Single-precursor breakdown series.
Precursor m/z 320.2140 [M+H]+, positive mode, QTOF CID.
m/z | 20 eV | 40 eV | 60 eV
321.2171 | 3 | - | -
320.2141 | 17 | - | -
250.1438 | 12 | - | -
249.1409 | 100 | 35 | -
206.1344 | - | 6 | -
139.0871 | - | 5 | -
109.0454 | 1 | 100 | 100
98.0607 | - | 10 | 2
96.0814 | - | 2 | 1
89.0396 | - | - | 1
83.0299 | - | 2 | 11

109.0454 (C7H6F+) becomes the base peak at high energy, while 249.1409 (C14H18FN2O+) holds that role at low energy.
Assign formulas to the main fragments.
249.1409 C14H18FN2O+; 109.0454 C7H6F+
Which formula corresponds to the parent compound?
C18H26FN3O
SMILES:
O=C(NCC1CCN(Cc2ccccc2F)CC1)N1CCCC1
